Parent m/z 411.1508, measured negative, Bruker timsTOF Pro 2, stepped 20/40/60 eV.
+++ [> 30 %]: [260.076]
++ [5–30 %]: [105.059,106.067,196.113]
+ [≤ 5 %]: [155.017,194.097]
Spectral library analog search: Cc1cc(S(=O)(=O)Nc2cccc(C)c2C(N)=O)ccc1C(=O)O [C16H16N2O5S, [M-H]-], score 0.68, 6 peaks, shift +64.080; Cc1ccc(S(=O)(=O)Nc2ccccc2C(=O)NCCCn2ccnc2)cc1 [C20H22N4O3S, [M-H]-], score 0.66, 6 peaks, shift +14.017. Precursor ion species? [M-H]-. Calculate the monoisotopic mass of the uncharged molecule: 412.1569. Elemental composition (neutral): C21H24N4O3S. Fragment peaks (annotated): 260.076 C14H14NO2S-; 155.017 C7H7O2S-; 106.067 C7H8N-; 105.059 C7H7N-. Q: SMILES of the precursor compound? Cc1ccc(N(CCC(=O)Nc2cnn(C)c2)S(=O)(=O)c2ccc(C)cc2)cc1.
